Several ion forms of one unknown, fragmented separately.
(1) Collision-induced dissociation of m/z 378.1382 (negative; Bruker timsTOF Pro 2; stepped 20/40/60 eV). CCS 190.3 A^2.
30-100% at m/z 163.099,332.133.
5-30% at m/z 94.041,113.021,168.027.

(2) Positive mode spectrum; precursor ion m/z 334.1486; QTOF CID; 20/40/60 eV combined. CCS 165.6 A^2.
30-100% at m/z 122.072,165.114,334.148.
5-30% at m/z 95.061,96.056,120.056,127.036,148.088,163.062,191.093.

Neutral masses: 333.1400 from 378.1382 as [M+HCOO]-; 333.1413 from 334.1486 as [M+H]+.
Molecular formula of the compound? C16H17F2N5O. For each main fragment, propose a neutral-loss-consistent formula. from the [M+H]+ precursor, 191.093 C9H11N4O+; 163.062 C7H7N4O+; 127.036 C7H5F2+; 95.061 C5H7N2+. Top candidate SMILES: O=C(NCc1cc(F)ccc1F)N1CCN(c2cccnn2)CC1. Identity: N-[(2,5-difluorophenyl)methyl]-4-(pyridazin-3-yl)piperazine-1-carboxamide.
